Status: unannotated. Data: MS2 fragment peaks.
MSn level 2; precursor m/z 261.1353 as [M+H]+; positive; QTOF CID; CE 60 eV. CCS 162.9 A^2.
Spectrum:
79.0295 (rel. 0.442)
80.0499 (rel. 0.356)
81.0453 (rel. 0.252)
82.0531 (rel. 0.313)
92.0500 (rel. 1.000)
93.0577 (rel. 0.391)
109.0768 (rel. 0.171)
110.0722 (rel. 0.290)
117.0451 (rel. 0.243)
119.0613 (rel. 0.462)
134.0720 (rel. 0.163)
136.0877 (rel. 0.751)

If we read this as [M+H]+, the neutral should be 261.1353 - 1.0073 = 260.1280 Da.
Within 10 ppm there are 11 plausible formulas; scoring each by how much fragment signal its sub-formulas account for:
C10H17FN4O3 -1.7 ppm, 82%
C13H16N4O2 +2.7 ppm, 100%
C11H21N2O3P -3.7 ppm, 67%
C12H21ClN2O2 -4.4 ppm, 37%
C8H17ClN8 +6.0 ppm, 82%
Most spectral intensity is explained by C13H16N4O2; it sits at +2.7 ppm with RDBE 8.
Working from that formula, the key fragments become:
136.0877 C7H10N3+, loss of C6H7NO2
119.0613 C7H7N2+, loss of C6H10N2O2
93.0577 C6H7N+, loss of C7H10N3O2
92.0500 C6H6N+, loss of C7H11N3O2
82.0531 C4H6N2+, loss of C9H11N2O2
80.0499 C5H6N+, loss of C8H11N3O2
79.0295 C4H3N2+, loss of C9H14N2O2
Formula C13H16N4O2 - structure C#CCC(CO)NC(=O)Nc1ccc(C2CC2)nn1.
